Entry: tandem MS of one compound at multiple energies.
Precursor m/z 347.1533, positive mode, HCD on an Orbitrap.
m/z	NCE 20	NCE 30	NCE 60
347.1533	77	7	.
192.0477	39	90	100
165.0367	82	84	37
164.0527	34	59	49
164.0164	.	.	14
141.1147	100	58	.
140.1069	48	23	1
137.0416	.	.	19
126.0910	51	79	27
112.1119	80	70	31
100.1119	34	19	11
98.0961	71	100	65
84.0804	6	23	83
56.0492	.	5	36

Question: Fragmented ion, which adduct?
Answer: [M+H]+
Question: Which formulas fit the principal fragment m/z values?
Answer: 141.1147 C8H15NO+; 140.1069 C8H14NO+; 126.0910 C7H12NO+; 112.1119 C7H14N+; 100.1119 C6H14N+; 98.0961 C6H12N+; 84.0804 C5H10N+; 56.0492 C3H6N+
Question: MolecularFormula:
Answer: C17H22N4O2S
Question: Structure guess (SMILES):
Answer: CC1CCN(C(=O)Cn2nnc3sc4c(c3c2=O)CCCC4)CC1
